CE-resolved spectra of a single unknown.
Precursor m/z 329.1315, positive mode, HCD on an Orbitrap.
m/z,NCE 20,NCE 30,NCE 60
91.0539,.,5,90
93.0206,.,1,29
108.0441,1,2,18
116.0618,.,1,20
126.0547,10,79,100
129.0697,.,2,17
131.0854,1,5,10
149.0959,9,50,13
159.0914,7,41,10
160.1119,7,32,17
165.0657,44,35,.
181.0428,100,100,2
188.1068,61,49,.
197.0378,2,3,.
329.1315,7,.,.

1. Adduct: [M+H]+
2. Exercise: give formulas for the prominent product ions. 181.0428 C8H9N2OS+, 149.0959 C10H13O+, 131.0854 C10H11+, 129.0697 C10H9+, 116.0618 C9H8+, 108.0441 C6H6NO+, 93.0206 C5H3NO+, 91.0539 C7H7+
3. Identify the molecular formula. C18H20N2O2S
4. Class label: Benzenoids > Tetralins
5. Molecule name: Liranaftate
6. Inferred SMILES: c12ccc(OC(=S)N(C)c3cccc(OC)n3)cc1CCCC2
